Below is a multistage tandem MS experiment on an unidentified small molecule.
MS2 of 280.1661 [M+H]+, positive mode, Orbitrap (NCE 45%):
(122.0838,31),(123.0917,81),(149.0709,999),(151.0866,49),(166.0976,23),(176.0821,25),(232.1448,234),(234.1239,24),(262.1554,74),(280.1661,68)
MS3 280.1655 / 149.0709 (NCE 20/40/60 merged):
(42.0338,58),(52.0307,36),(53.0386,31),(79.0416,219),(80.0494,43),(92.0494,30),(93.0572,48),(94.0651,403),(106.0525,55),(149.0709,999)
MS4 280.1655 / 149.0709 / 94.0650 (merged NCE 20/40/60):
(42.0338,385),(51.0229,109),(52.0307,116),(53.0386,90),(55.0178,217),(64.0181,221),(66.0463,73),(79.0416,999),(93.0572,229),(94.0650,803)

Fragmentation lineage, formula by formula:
C14H22N3O3+, minus C6H13NO2 gives C8H9N2O+, minus C2HNO gives C6H8N+
Give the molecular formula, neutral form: C14H21N3O3. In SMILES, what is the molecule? CN(C)c1ccc(C(=O)NCC2(O)CCOCC2)cn1.
